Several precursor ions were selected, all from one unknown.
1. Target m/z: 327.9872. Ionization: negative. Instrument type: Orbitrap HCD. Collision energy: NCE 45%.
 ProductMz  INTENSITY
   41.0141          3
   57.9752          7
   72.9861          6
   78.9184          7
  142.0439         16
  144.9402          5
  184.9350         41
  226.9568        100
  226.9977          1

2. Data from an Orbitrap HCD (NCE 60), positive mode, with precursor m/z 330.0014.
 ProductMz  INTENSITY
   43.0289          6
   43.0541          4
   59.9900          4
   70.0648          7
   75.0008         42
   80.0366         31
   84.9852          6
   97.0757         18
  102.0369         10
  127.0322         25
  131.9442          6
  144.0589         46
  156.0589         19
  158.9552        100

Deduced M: 328.9945 from 327.9872 as [M-H]-; 328.9941 from 330.0014 as [M+H]+.
{"formula": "C10H12BrN5OS", "fragments": "from the [M+H]+ precursor, 158.9552 C4H4BrN2+; 156.0589 C6H10N3S+; 144.0589 C5H10N3S+; 127.0322 C5H7N2S+; 80.0366 C4H4N2+", "smiles": "CC(C)c1nnc(NC(=O)Cn2cc(Br)cn2)s1"}
